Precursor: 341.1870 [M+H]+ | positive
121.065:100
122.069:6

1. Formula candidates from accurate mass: C11H26FN6O3P (+2.7 ppm), C20H24N2O3 (+3.0 ppm), C14H25N6O2P (+6.1 ppm), C15H30F2N2S2 (-6.2 ppm); 41 CHNOPSFCl formulas within 10 ppm
2. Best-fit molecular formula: C20H24N2O3
3. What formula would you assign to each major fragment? 121.065 C8H9O+
4. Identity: 1-[2-(furan-2-yl)cyclopropanecarbonyl]-4-[(4-methoxyphenyl)methyl]piperazine
5. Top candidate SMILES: COc1ccc(CN2CCN(C(=O)C3CC3c3ccco3)CC2)cc1
6. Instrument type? Bruker timsTOF Pro 2
7. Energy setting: 20 eV
8. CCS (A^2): 188.4
